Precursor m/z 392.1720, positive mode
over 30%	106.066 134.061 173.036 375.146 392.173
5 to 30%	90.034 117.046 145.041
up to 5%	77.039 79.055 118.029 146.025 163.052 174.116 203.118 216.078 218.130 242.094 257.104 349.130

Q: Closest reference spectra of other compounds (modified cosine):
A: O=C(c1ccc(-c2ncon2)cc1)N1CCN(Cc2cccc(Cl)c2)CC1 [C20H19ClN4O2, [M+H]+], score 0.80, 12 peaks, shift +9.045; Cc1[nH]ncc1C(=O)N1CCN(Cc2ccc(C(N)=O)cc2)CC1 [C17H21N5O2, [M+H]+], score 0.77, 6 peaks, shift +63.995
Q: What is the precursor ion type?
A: [M+H]+
Q: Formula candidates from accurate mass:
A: C21H21N5O3 (+0.7 ppm), C13H22F5N5O3 (+1.1 ppm), C15H22N9O2P (+3.4 ppm), C13H22FN7O6 (+8.1 ppm); 99 CHNOPSFCl formulas within 10 ppm
Q: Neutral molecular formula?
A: C21H21N5O3
Q: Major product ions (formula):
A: 375.146 C21H19N4O3+, 173.036 C9H5N2O2+, 106.066 C7H8N+
Q: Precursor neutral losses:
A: H3N (ammonia) to 375.146
Q: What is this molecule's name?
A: 4-({4-[4-(1,2,4-oxadiazol-3-yl)benzoyl]piperazin-1-yl}methyl)benzamide
Q: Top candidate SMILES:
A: NC(=O)c1ccc(CN2CCN(C(=O)c3ccc(-c4ncon4)cc3)CC2)cc1
Q: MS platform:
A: Bruker timsTOF Pro 2
Q: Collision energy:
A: 20/40/60 eV combined
Q: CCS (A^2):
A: 207.9
